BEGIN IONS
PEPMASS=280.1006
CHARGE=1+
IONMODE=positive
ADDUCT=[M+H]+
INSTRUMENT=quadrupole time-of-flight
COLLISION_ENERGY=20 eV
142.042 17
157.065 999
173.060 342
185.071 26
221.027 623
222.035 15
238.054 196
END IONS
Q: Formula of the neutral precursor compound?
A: C14H17NO3S
Q: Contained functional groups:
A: methoxy, sulfonamide, benzene ring
Q: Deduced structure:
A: COc1ccc2cc(S(=O)(=O)NC(C)C)ccc2c1
